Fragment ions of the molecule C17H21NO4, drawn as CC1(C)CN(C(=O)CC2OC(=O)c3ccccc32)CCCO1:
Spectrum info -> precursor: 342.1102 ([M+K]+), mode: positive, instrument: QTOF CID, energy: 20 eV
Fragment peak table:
high [> 30 %]: 324.1003 [C17H19KNO3+] / 169.0059 [C9H6KO+] / 139.0764 [C8H11O2+] | mid [5–30 %]: 95.0498 [C6H7O+] / 198.0327 [C10H9KNO+] / 186.0326 [C9H9KNO+] / 342.1097 [C17H21KNO4+] | low [≤ 5 %]: 127.0763 [C7H11O2+] / 95.0863 [C7H11+] / 296.1052 [C16H19KNO2+]
